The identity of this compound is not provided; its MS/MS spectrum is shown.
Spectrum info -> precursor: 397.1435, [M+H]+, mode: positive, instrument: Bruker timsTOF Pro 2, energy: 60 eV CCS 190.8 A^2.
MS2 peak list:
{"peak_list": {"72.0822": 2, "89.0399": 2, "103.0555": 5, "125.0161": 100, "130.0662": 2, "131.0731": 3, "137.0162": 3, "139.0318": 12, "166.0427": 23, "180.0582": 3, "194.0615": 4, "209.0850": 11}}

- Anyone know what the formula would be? C21H21ClN4O2
- Connectivity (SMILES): O=C1CN(CCc2nc3ccccc3c(=O)[nH]2)CCN1Cc1ccc(Cl)cc1
- Identify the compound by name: 2-(2-{4-[(4-chlorophenyl)methyl]-3-oxopiperazin-1-yl}ethyl)-3,4-dihydroquinazolin-4-one
